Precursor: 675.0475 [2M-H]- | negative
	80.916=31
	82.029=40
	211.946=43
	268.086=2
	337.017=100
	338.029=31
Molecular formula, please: C14H15BrN2O3
Determine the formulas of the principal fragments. 82.029 C4H4NO-
How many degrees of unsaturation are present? 8
Identify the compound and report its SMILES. Cc1cc(CN(C)Cc2ccc(C(=O)O)cc2Br)no1
Instrument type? Bruker timsTOF Pro 2
CE: 40 eV
CCS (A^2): 251.6
